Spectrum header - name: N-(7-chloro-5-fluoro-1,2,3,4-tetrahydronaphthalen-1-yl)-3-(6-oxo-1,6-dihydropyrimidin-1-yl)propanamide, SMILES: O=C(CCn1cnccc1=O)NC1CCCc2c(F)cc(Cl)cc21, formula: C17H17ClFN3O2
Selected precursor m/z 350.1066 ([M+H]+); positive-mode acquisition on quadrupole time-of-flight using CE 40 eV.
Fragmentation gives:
FAINT: 143.0063 [C7H5ClF+]
MODERATE: 72.0453 [C3H6NO+],97.0403,147.0605 [C10H8F+],148.0687 [C10H9F+],151.0509 [C7H7N2O2+]
INTENSE: 183.0376 [C10H9ClF+]
Collision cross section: 173.4
